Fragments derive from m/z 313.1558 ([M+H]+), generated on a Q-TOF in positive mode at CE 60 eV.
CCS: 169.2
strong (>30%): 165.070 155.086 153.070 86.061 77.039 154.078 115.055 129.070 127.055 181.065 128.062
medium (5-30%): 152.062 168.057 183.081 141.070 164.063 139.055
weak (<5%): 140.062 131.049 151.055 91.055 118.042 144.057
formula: C18H20N2O3
smiles: O=C(NCc1ccccc1Oc1ccccc1)C1COCCN1
